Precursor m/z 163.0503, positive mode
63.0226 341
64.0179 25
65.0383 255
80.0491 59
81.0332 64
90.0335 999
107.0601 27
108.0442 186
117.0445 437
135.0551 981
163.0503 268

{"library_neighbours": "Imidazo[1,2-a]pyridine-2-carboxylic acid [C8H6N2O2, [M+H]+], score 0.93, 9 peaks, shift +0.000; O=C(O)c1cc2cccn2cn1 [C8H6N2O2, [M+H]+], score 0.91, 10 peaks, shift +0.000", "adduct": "[M+H]+", "formula": "C8H6N2O2", "rdbe": "7", "groups": "carboxylic acid, pyridine, imidazole", "smiles": "O=C(O)c1cccn2ccnc12", "instrument": "Orbitrap ID-X", "collision_energy": "60% (normalized)"}
